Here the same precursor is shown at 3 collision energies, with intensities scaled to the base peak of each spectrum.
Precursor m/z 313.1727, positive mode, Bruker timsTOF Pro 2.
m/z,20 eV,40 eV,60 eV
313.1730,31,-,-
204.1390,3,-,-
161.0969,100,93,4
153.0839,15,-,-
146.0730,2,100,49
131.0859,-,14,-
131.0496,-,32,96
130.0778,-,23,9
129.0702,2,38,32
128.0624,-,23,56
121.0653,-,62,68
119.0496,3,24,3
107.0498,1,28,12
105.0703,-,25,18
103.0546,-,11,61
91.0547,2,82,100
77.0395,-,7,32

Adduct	[M+H]+
Fragments	153.0839 C5H11F2N2O+, 146.0730 C10H10O+, 131.0859 C10H11+, 131.0496 C9H7O+, 130.0778 C10H10+, 129.0702 C10H9+, 128.0624 C10H8+, 121.0653 C8H9O+
Formula	C16H22F2N2O2
Smiles	COc1cccc(C2CC(N(C)CC(=O)NCC(F)F)C2)c1
